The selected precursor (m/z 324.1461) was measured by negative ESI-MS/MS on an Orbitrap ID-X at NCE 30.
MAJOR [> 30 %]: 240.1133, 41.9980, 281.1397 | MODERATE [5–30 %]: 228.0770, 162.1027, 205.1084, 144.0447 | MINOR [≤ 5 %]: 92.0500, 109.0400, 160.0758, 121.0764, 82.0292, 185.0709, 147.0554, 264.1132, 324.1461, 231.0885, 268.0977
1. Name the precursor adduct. [M-H]-
2. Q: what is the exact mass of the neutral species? 325.1539
3. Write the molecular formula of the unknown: C17H19N5O2
4. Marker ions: 41.9980 = cyanate
5. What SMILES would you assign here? CC1=C(C(=O)Nc2ccccc2)C(c2cn(C)nc2C)NC(=O)N1
6. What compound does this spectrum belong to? 4-(1,3-dimethyl-1H-pyrazol-4-yl)-6-methyl-2-oxo-N-phenyl-1,2,3,4-tetrahydro-5-pyrimidinecarboxamide
